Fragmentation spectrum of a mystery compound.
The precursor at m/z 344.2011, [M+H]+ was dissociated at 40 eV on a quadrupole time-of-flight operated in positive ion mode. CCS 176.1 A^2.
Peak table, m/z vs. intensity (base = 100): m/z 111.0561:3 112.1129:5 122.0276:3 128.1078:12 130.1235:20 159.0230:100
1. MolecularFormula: C16H29N3O3S
2. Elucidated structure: CCN(CC1CCOC1)S(=O)(=O)c1c(C)nn(C(C)(C)C)c1C
3. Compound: 1-tert-butyl-N-ethyl-3,5-dimethyl-N-[(oxolan-3-yl)methyl]-1H-pyrazole-4-sulfonamide
